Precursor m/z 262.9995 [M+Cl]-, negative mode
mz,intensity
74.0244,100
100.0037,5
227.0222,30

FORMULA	C9H9ClN2O3
NEUTRAL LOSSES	ClH (hydrogen chloride) to 227.0222
SMILES	O=C(O)CNC(=O)Nc1cccc(Cl)c1
INSTRUMENT	Orbitrap ID-X, MSn scans merged into one pseudo-MS2
COLLISION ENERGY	stepped or merged NCE 15/20/40/60
